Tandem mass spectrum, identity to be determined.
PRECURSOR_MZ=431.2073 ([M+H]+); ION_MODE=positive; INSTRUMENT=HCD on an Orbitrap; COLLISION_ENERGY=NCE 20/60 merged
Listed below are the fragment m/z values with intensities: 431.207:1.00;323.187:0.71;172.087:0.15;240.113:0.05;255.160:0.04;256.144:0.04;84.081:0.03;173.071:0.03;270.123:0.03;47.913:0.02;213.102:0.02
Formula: C25H26N4O3
Smiles: CC1Oc2ccccc2OC1C(=O)Nc1ccc(-c2ccc(N3CCCCC3)nn2)cc1
